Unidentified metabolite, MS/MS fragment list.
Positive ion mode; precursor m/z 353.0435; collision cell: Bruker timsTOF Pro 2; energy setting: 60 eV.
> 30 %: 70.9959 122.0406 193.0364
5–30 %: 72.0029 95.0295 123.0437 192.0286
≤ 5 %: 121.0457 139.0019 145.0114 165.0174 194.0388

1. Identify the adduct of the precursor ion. [M+H]+
2. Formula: C15H13FN2O3S2
3. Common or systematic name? 5-({[2-(4-fluorophenyl)-1,3-thiazol-4-yl]methanesulfonyl}methyl)-3-methyl-1,2-oxazole
4. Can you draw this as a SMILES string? Cc1cc(CS(=O)(=O)Cc2csc(-c3ccc(F)cc3)n2)on1
